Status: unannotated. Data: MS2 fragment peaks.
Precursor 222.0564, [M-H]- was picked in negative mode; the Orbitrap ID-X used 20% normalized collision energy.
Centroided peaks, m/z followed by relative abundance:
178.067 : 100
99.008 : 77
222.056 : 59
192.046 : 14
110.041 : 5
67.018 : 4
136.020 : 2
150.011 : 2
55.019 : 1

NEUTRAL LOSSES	CH2O (formaldehyde) to 192.046; CO2 (carbon dioxide) to 178.067
FORMULA	C11H10FNO3
SMILES	O=C(O)C1CC(=O)N(c2ccc(F)cc2)C1
